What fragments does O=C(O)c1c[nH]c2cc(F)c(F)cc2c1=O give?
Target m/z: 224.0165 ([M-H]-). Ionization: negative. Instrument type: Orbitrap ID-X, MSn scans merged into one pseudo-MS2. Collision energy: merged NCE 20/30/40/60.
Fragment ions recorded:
   Product m/z      intensity     annotation
--------------------------------------------
        65.998          0.066
        98.003          0.029
       112.019          0.050
       118.010          0.023
       132.025          0.067        C8H3FN-
       138.016          0.069
       160.020          0.050       C9H3FNO-
       180.026          1.000      C9H4F2NO-
       224.016          0.117    C10H4F2NO3-
